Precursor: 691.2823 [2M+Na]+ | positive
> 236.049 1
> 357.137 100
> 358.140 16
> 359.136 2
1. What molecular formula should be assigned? C16H22N4O2S
2. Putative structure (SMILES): C1CN(C(=O)CSc2nnc(-c3ccoc3C)n2C)CCC1C
3. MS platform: Bruker timsTOF Pro 2
4. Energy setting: 60 eV
5. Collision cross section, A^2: 262.1
